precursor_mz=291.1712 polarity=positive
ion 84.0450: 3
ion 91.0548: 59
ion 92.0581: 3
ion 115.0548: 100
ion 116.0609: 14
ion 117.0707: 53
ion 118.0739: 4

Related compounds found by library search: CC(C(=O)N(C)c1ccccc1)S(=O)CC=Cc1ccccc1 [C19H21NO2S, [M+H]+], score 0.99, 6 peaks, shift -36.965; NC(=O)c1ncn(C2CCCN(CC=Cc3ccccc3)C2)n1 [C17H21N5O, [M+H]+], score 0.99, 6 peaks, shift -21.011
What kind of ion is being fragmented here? [M+H]+
Composition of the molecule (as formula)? C16H22N2O3
State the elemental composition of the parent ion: C16H23N2O3+
What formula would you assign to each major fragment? 117.0707 C9H9+, 115.0548 C9H7+, 91.0548 C7H7+
Elucidated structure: NC(=O)CC1CN(Cc2cccc3c2CCOC3)CCO1
Instrument: Bruker timsTOF Pro 2
Which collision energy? 60 eV
Collision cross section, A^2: 169.8
